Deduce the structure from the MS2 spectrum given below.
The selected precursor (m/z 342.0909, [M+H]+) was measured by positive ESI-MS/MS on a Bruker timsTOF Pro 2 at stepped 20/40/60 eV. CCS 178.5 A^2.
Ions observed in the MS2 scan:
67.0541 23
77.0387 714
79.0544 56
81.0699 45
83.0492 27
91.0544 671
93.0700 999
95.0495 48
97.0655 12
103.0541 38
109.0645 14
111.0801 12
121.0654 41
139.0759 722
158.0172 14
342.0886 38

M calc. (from [M+H]+): 342.0909 - 1.0073 = 341.0836 Da
10 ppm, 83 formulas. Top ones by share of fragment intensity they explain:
C15H9F2N7O -0.1 ppm, 100%
C11H14F3N3O6 +0.5 ppm, 100%
C17H15N3O3S +0.6 ppm, 100%
C10H15N9OS2 -1.4 ppm, 100%
C16H17ClFNO4 +1.8 ppm, 100%
NOTE: C16H17ClFNO4 and C15H9F2N7O tie on coverage -> reporting C16H17ClFNO4 (+1.8 ppm, RDBE 8)
Fragment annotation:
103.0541 C8H7+, loss of C8H11ClFNO4
95.0495 C6H7O+, loss of C10H11ClFNO3
93.0700 C7H9+, loss of C9H9ClFNO4
91.0544 C7H7+, loss of C9H11ClFNO4; benzyl/tropylium
81.0699 C6H9+, loss of C10H9ClFNO4
79.0544 C6H7+, loss of C10H11ClFNO4
77.0387 C6H5+, loss of C10H13ClFNO4; phenyl
Our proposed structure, O=C(O)C(NC(=O)C1CC12CCOCC2)c1ccc(Cl)c(F)c1, matches the formula C16H17ClFNO4.
